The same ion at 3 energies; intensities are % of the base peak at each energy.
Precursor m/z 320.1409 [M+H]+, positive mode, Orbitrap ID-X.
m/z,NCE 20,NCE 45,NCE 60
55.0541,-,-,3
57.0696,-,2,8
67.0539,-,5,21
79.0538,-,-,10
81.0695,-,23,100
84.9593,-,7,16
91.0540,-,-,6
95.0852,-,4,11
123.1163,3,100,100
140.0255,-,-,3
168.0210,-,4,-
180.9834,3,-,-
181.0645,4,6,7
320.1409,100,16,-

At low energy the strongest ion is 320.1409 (C18H23ClNO2+), but at high energy 123.1163 (C9H15+) outgrows it.
Annotated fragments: 123.1163 C9H15+; 95.0852 C7H11+; 81.0695 C6H9+; 67.0539 C5H7+
Chemical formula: C18H22ClNO2
Annotation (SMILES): Cc1c(Cl)cccc1NC(=O)C12CCC(C)(C(=O)C1)C2(C)C
